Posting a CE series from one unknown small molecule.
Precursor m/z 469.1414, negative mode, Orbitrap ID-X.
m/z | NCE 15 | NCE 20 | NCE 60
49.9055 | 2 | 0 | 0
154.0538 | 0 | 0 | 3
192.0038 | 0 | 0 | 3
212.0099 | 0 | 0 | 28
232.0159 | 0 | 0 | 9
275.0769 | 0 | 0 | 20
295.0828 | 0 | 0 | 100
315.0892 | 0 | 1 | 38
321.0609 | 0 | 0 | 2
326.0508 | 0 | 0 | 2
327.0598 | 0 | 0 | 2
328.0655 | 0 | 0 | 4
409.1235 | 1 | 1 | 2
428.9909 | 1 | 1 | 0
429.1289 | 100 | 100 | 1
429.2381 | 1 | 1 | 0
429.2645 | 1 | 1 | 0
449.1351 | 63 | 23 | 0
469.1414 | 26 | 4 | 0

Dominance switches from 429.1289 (C23H18FN6S-) to 295.0828 (C13H13F2N4S-) across the collision energy range.
Adduct: [M-H]-
Fragments: 449.1351 C23H19F2N6S-, 429.1289 C23H18FN6S-, 315.0892 C13H14F3N4S-, 295.0828 C13H13F2N4S-, 275.0769 C13H12FN4S-, 212.0099 C8H4F2N3S-
Formula: C23H21F3N6S
Class: Organoheterocyclic compounds / Thienopyrimidines
Smiles: N#Cc1cc2cc(CN3CCC(Nc4ncnc5sc(CC(F)(F)F)cc45)CC3)ccc2[nH]1
